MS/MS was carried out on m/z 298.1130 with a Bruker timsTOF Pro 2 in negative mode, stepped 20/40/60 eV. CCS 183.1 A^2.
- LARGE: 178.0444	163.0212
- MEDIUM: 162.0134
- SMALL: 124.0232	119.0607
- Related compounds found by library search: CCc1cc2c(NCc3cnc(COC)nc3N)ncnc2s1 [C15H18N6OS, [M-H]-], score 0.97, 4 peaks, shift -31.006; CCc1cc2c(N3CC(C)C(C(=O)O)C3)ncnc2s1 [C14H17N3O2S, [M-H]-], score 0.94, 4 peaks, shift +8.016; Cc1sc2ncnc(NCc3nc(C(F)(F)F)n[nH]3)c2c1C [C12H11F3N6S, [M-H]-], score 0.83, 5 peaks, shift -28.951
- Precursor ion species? [M-H]-
- How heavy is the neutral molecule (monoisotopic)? 299.1205
- Proposed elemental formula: C15H17N5S
- Determine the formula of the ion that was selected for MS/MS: C15H16N5S-
- Write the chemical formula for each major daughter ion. 178.0444 C8H8N3S-; 163.0212 C7H5N3S-; 162.0134 C7H4N3S-
- Compound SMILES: CCc1cc2c(NC3CCCc4cn[nH]c43)ncnc2s1
